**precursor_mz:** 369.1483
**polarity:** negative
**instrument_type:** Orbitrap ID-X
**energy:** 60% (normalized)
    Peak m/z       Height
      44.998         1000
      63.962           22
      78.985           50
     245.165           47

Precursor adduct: [M+HCOO]-
Calculate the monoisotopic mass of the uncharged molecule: 324.1508
Candidate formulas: C16H24N2O3S (-2.1 ppm), C9H21FN8O2S (+2.7 ppm), C16H22ClFN4 (-5.0 ppm); 20 CHNOPSFCl formulas within 5 ppm
Candidate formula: C16H24N2O3S
Q: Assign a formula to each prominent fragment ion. 245.165 C15H21N2O-; 78.985 CH3O2S-
Anyone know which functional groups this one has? amide, aniline nitrogen, sulfonamide, benzene ring
Candidate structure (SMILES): Cc1cccc(N(CC(=O)NC2CCCC2)S(C)(=O)=O)c1C
